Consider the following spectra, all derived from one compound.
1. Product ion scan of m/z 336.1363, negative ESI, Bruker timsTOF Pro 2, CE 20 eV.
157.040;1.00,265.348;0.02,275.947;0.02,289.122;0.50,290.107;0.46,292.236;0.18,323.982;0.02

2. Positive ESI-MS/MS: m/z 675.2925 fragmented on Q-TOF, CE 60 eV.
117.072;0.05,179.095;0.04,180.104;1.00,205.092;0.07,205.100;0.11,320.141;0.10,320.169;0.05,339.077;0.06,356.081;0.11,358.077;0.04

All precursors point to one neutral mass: 337.1436 from 336.1363 as [M-H]-, 337.1426 from 675.2925 as [2M+H]+.
{"formula": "C19H19N3O3", "fragments": "from the [M-H]- precursor, 290.107 C18H14N2O2-; 289.122 C18H15N3O-; 157.040 C9H5N2O-", "smiles": "N#Cc1cccc(CNC(=O)N2CCOC(c3cccc(O)c3)C2)c1"}
